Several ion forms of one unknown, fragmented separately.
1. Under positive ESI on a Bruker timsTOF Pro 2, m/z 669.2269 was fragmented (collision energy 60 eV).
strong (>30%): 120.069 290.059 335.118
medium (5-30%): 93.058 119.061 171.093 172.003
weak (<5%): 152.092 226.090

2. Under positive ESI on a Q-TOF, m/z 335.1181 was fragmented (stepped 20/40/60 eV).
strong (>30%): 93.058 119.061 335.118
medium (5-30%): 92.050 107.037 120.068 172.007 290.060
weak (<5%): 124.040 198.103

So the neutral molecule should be 334.1098 from 669.2269 as [2M+H]+; 334.1108 from 335.1181 as [M+H]+.
formula: C15H18N4O3S
fragments: from the [M+H]+ precursor, 290.060 C13H12N3O3S+, 120.068 C7H8N2+, 119.061 C7H7N2+, 93.058 C6H7N+, 92.050 C6H6N+
smiles: CN(C)C(=O)c1cc(S(=O)(=O)N2CCc3ccncc32)cn1C
